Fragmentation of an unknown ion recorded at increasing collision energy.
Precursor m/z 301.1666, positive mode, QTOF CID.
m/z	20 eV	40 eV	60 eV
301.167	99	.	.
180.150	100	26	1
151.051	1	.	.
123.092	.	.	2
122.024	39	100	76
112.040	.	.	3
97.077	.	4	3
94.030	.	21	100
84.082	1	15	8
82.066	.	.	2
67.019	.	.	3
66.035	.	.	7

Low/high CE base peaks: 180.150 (C10H18N3+) / 94.030 (C5H4NO+).
Adduct: [M+H]+
Formula: C16H20N4O2
Smiles: CCn1cc(C2CCN(C(=O)c3cccnc3O)CC2)cn1
